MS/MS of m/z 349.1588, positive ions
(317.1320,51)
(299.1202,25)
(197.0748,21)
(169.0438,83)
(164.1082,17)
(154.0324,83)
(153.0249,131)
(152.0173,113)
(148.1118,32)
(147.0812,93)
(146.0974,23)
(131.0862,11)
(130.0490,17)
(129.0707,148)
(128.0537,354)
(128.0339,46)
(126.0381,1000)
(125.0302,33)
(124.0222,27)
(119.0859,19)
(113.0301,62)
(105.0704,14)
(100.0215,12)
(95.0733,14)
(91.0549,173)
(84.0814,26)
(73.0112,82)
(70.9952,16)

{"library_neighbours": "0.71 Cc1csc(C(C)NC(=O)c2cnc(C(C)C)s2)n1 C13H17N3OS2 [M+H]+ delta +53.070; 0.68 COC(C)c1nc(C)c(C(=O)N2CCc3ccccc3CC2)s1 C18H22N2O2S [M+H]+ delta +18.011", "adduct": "[M+H]+", "candidate_formulas": "C18H24N2O3S (+2.2 ppm), C10H20N8O6 (+2.7 ppm), C20H25ClO3 (+6.6 ppm), C19H25O4P (+7.1 ppm), C15H28N2O3S2 (-7.5 ppm); 67 CHNOPSFCl formulas within 10 ppm", "formula": "C18H24N2O3S", "smiles": "COC(C)c1nc(C)c(C(=O)NC(C)C(O)Cc2ccccc2)s1", "instrument": "Bruker timsTOF Pro 2", "collision_energy": "40 eV", "ccs": "189.6"}
